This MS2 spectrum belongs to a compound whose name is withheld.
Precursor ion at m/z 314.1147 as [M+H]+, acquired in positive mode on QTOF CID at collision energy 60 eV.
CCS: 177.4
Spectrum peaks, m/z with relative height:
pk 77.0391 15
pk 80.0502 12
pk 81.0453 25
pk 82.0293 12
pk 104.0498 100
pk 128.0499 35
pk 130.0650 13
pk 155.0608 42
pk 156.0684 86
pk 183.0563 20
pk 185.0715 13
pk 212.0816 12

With [M+H]+ as the ion type, we get M = 314.1147 - 1.0073 = 313.1074.
For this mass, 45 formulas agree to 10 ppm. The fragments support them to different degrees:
C16H15N3O4 +3.7 ppm, 100%
C14H12FN7O -4.2 ppm, 100%
C10H16N7O3P +7.0 ppm, 100%
C9H12FN9O3 +8.7 ppm, 100%
Parsimony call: C16H15N3O4 (+3.7 ppm, RDBE 11) beats C14H12FN7O, which covers the fragments equally but needs more heteroatom kinds.
Explained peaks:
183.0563 C11H7N2O+, loss of C5H9NO3
156.0684 C10H8N2+, loss of C6H8NO4
155.0608 C10H7N2+, loss of C6H9NO4
81.0453 C4H5N2+, loss of C12H11NO4
77.0391 C6H5+, loss of C10H11N3O4; phenyl
Parts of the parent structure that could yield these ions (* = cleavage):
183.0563 *C(=O)c1cnc(-c2ccccc2)nc1
156.0684 *c1cnc(-c2ccccc2)nc1
155.0608 *c1cnc(-c2ccccc2)nc1
81.0453 *c1cnc(*)nc1
Everything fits O=C(NC1CCOC1C(=O)O)c1cnc(-c2ccccc2)nc1, a C16H15N3O4 molecule.
